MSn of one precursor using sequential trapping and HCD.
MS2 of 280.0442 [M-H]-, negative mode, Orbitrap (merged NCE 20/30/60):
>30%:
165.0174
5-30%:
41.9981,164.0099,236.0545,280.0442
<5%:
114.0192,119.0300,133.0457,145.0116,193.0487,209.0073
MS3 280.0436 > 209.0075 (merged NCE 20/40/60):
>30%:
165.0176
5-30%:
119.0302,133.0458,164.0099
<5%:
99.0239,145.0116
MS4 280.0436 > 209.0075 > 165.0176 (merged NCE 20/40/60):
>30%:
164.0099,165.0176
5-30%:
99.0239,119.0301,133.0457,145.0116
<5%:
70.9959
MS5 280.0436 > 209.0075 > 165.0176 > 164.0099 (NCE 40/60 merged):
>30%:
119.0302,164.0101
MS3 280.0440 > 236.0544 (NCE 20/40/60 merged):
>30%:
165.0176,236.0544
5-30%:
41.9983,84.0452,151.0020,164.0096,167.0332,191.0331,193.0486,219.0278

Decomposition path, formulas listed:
C13H11FNO3S- -(CO2)-> C12H11FNOS-
Formula	C13H12FNO3S
Smiles	C(=O)(NC(C)C(=O)O)c1sc2ccc(F)cc2c1C
